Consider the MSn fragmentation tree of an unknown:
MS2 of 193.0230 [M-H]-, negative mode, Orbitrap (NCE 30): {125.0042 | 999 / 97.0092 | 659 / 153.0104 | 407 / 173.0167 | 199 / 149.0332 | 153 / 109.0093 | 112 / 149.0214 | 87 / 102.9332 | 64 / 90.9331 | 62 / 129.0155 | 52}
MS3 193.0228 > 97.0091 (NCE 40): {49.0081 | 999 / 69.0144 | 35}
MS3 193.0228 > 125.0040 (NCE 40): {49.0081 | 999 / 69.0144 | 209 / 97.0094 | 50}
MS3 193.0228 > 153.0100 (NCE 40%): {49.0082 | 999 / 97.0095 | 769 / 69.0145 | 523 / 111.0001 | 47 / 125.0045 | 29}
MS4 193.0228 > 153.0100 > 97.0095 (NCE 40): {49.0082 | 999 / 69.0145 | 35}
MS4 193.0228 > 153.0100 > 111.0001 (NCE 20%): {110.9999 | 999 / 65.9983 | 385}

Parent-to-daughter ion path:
C6H4F3N2O2- -(F2H2)-> C6H2FN2O2- -(CN2O)-> C5H2FO-
C6H4F3N2O2- -(F2H2)-> C6H2FN2O2- -(C2H2O)-> C4FN2O-
Q: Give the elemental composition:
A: C6H5F3N2O2
Q: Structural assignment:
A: Cc1[nH]nc(C(F)(F)F)c1C(=O)O
